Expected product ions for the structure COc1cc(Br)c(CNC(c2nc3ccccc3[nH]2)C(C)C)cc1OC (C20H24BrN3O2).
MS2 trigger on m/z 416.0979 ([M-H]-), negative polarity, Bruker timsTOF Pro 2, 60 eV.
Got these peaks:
78.9190 [999] "Br-" / 108.0440 [419] / 130.0509 [758] / 283.0931 [23]
